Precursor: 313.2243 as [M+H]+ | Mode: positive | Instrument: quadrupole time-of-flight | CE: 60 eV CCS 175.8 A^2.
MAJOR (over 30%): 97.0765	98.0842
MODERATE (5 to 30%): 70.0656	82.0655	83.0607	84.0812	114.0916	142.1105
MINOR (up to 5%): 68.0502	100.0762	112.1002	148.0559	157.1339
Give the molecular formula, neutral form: C15H28N4O3
What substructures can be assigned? amide, lactam, methoxy, tertiary amine, piperazine
Which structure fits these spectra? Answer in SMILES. COCCN1CCN(CC(=O)NC2CCCCNC2=O)CC1
